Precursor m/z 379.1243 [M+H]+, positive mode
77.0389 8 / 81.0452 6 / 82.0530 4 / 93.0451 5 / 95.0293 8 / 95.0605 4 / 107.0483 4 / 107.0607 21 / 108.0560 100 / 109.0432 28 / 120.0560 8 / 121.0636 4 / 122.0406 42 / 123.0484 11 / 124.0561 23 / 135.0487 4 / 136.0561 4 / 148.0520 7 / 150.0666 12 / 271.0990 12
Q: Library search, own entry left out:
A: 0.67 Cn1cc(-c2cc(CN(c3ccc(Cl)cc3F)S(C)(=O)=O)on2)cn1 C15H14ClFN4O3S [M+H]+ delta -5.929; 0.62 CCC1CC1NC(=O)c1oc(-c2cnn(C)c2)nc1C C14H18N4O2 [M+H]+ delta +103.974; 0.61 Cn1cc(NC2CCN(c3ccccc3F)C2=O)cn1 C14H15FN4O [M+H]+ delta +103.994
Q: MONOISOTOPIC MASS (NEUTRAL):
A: 378.1162
Q: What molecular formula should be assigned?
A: C17H19FN4O3S
Q: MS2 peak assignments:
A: 271.0990 C14H12FN4O+; 150.0666 C7H8N3O+; 124.0561 C7H7FN+; 122.0406 C7H5FN+; 108.0560 C5H6N3+
Q: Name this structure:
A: N-(2-fluorophenyl)-N-{[3-(1-methyl-1H-pyrazol-4-yl)-1,2-oxazol-5-yl]methyl}propane-2-sulfonamide
Q: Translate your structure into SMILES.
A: S(=O)(=O)(C(C)C)N(Cc1cc(-c2cnn(C)c2)no1)c1ccccc1F
Q: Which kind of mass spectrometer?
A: Bruker timsTOF Pro 2
Q: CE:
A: 60 eV
Q: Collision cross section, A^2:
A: 189.8
